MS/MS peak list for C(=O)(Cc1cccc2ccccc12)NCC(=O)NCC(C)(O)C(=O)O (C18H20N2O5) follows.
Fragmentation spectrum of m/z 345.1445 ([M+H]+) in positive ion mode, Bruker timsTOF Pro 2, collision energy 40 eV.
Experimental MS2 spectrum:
strong (>30%): 120.066 141.070
medium (5-30%): 74.060 131.081 153.071 159.077 170.097
weak (<5%): 84.045 102.055 115.055 130.050 169.066 177.087
CCS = 183.3
